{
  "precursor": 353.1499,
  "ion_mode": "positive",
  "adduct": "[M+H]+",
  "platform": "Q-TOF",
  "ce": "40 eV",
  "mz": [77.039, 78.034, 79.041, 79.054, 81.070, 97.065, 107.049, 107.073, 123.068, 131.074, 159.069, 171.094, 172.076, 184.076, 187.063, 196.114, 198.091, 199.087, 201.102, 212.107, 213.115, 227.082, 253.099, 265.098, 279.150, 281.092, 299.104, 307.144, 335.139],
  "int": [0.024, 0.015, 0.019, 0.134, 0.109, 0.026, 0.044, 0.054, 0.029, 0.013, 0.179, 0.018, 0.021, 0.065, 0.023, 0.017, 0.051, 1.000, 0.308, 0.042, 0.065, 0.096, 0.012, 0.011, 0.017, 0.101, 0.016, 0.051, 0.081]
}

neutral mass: 352.1423
precursor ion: C20H21N2O4+
fragments: 201.102 C12H13N2O+; 199.087 C12H11N2O+; 159.069 C10H9NO+
formula: C20H20N2O4
rdbe: 12
groups: carboxylic acid, amide, benzene ring, pyridine
name: 6-{[3-methyl-4-(pyridin-3-yloxy)phenyl]carbamoyl}cyclohex-3-ene-1-carboxylic acid
smiles: Cc1cc(NC(=O)C2CC=CCC2C(=O)O)ccc1Oc1cccnc1
